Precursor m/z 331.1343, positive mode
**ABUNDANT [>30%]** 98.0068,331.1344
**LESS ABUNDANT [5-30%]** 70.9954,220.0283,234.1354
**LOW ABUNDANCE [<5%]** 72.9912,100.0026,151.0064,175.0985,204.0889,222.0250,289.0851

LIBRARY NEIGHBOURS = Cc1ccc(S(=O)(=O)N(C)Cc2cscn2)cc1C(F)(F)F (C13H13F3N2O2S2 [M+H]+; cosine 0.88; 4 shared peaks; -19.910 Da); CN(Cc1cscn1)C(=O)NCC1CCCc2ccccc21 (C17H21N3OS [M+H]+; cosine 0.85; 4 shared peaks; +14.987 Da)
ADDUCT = [M+H]+
CANDIDATE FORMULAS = C15H24ClN2O2P (+1.9 ppm), C15H18N6OS (+2.3 ppm), C11H18N6O6 (-5.3 ppm), C17H19ClN4O (+6.9 ppm); 61 CHNOPSFCl formulas within 10 ppm
FORMULA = C15H18N6OS
SMILES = CN(Cc1cscn1)C(=O)c1cc(C(C)(C)C)n2ncnc2n1
INSTRUMENT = Bruker timsTOF Pro 2
COLLISION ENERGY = 20/40/60 eV combined
CCS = 178.8
